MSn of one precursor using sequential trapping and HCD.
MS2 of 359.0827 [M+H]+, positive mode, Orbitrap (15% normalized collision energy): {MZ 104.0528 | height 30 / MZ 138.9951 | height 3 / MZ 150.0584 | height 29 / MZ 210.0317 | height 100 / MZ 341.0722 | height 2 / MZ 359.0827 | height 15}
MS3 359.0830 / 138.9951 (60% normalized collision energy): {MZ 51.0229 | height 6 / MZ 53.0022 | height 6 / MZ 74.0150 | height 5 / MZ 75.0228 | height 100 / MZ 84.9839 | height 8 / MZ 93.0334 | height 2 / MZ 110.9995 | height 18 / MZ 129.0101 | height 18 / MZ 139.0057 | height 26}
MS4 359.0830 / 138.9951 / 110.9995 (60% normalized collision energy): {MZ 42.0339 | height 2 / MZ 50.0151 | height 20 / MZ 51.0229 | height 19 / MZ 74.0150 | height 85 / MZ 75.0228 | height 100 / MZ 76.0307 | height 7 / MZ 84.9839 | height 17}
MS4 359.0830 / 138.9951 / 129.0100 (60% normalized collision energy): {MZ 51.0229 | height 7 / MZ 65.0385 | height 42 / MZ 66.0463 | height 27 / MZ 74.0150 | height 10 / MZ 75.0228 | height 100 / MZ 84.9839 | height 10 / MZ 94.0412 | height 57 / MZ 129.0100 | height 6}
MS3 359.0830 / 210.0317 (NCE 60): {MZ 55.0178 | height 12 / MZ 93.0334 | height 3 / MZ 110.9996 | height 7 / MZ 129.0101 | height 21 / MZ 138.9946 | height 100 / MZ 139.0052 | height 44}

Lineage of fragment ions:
C15H20ClN2O4S+, minus C8H16N2O3S gives C7H4ClO+, minus CO gives C6H4Cl+
C15H20ClN2O4S+, minus C5H11NO2S gives C10H9ClNO2+
{"formula": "C15H19ClN2O4S", "smiles": "CSCCC(NC(=O)CCNC(=O)c1ccc(Cl)cc1)C(=O)O"}
